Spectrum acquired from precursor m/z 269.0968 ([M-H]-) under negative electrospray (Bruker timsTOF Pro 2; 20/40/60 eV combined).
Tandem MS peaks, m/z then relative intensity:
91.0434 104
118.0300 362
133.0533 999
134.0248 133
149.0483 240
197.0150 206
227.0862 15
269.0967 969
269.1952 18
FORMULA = C12H18N2O3S
SMILES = CCN(CC)S(=O)(=O)c1ccc(NC(C)=O)cc1
